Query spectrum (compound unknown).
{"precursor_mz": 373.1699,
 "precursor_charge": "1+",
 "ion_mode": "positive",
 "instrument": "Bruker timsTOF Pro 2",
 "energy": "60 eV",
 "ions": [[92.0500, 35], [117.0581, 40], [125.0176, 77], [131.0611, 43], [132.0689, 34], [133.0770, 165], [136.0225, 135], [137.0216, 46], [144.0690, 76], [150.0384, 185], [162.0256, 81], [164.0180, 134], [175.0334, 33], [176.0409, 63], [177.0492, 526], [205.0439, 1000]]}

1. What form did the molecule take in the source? [M+H]+
2. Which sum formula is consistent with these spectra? C19H24N4O2S
3. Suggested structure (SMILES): Cc1cc(C(=O)N2CCC3(CCN(C)C3=O)CC2)c(C)n1-c1nccs1
